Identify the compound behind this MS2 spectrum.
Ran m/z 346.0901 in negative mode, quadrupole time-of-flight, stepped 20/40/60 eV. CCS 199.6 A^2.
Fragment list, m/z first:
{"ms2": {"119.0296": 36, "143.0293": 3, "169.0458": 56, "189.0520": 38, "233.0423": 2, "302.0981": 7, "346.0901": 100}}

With [M-H]- as the ion type, we get M = 346.0901 + 1.0073 = 347.0974.
Accurate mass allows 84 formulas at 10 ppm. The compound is C18H15F2NO4 (+1.3 ppm, 11 rings plus double bonds).
Sub-formulas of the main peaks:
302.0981 C17H14F2NO2-, loss of carbon dioxide (CO2)
189.0520 C12H7F2-, loss of C6H7NO4
169.0458 C12H6F-, loss of C6H8FNO4
Likely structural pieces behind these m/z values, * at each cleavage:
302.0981 *C1CN(C(=O)c2ccc(-c3ccc(F)cc3)cc2F)CCO1
189.0520 *c1ccc(-c2ccc(F)cc2)cc1F
Identified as 4-{3,4'-difluoro-[1,1'-biphenyl]-4-carbonyl}morpholine-2-carboxylic acid (C18H15F2NO4); SMILES: OC(=O)C1CN(C(=O)c2ccc(-c3ccc(F)cc3)cc2F)CCO1
